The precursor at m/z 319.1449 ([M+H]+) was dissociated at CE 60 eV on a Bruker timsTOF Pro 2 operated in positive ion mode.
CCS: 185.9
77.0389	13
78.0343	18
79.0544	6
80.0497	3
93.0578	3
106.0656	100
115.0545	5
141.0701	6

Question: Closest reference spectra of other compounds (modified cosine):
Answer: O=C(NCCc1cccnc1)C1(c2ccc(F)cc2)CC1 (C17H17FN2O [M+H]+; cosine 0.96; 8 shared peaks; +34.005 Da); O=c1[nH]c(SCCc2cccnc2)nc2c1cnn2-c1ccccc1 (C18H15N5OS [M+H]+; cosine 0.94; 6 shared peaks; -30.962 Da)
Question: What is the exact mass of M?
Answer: 318.1368
Question: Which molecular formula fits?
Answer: C20H18N2O2
Question: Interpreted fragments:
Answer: 141.0701 C11H9+, 106.0656 C7H8N+, 79.0544 C6H7+, 78.0343 C5H4N+, 77.0389 C6H5+
Question: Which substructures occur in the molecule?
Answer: amide; benzene ring; pyridine
Question: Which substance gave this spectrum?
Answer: 4-phenoxy-N-[2-(pyridin-3-yl)ethyl]benzamide
Question: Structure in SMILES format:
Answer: O=C(NCCc1cccnc1)c1ccc(Oc2ccccc2)cc1
